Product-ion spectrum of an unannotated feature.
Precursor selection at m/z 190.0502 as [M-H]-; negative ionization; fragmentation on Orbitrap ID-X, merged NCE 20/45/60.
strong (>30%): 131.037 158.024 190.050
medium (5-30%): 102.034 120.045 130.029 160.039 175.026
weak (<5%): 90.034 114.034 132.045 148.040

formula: C10H9NO3
np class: Alkaloids > Tryptophan alkaloids > Simple indole alkaloids
smiles: COC(=O)c1c[nH]c2ccc(O)cc12
name: Methyl 5-hydroxy-1H-indole-3-carboxylate
